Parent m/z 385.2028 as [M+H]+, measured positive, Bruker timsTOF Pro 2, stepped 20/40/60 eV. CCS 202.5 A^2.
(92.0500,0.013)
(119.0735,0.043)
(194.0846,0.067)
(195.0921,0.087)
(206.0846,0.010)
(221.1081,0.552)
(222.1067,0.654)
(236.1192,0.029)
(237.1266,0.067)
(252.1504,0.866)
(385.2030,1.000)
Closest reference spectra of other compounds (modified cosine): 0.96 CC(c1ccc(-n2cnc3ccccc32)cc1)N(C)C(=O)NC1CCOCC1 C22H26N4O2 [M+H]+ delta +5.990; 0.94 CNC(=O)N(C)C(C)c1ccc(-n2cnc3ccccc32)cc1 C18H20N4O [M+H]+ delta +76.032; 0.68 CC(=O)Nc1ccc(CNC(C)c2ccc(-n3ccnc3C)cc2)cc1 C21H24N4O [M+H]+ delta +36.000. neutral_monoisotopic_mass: 384.1950. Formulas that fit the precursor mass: C11H23F3N10O2 (-0.6 ppm), C24H24N4O (+1.3 ppm), C15H31Cl2FN6 (-4.2 ppm); 66 CHNOPSFCl formulas within 10 ppm. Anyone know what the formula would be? C24H24N4O. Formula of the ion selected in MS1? C24H25N4O+. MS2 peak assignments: 252.1504 C16H18N3+; 221.1081 C15H13N2+; 195.0921 C13H11N2+; 194.0846 C13H10N2+. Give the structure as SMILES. CC(c1ccc(-n2cnc3ccccc32)cc1)N(C)C(=O)NCc1ccccc1. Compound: 1-{1-[4-(1H-1,3-benzodiazol-1-yl)phenyl]ethyl}-3-benzyl-1-methylurea.
